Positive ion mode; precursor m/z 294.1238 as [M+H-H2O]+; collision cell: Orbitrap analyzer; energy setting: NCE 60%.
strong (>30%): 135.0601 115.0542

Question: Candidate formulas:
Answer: C17H17N3O3 (+0.3 ppm), C14H21ClF3NO (+2.3 ppm), C11H23Cl2N5O (-2.8 ppm); 18 CHNOPSFCl formulas within 5 ppm
Question: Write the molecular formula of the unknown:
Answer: C17H17N3O3
